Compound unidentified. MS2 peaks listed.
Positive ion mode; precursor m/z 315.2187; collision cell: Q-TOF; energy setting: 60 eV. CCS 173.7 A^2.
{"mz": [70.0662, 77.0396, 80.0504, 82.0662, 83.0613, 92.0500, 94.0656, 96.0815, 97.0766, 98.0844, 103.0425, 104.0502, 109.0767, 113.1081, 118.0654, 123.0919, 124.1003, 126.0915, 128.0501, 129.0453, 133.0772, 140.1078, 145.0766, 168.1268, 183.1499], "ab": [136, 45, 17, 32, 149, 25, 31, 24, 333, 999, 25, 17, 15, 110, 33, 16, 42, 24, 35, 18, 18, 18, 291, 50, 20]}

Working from [M+H]+: M = 315.2187 - 1.0073 = 314.2114 Da.
Got 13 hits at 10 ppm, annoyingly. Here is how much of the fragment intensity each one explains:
C15H27FN4O2 -1.2 ppm, 84%
C18H26N4O +2.4 ppm, 100%
C16H31N2O2P -2.8 ppm, 84%
C11H23FN10 +7.3 ppm, 86%
C15H30N4OS -8.3 ppm, 83%
C11H23FN10 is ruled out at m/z 140.1078, a fragment that C18H26N4O explains as C8H14NO+.
The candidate C18H26N4O wins on explained fragment intensity; error +2.4 ppm, RDBE 8.
Working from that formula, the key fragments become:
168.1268 C9H16N2O+, loss of C9H11N2
145.0766 C9H9N2+, loss of C9H18N2O
113.1081 C6H13N2+, loss of C12H14N2O
98.0844 C5H10N2+, loss of C13H17N2O
97.0766 C5H9N2+, loss of C13H18N2O
83.0613 C4H7N2+, loss of C14H20N2O
70.0662 C4H8N+, loss of C14H19N3O
Structural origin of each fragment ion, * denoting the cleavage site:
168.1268 *N1CCN(CC2CCCO2)CC1
145.0766 *Cc1nc2ccccc2n1C
113.1081 *CN1CCN(C*)CC1
83.0613 *N1CCN(*)CC1
The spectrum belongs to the C18H26N4O compound Cn1c(CN2CCN(CC3CCCO3)CC2)nc2ccccc21.
